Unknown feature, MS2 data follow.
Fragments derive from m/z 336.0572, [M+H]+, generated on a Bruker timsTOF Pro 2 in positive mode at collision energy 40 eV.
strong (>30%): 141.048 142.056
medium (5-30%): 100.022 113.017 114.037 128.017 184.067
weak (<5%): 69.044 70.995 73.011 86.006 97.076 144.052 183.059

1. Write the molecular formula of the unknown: C15H14ClN3O2S
2. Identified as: N-{4-[(2-chloro-4-cyanophenoxy)methyl]-1,3-thiazol-2-yl}-N-ethylacetamide
3. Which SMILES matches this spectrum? CCN(C(C)=O)c1nc(COc2ccc(C#N)cc2Cl)cs1
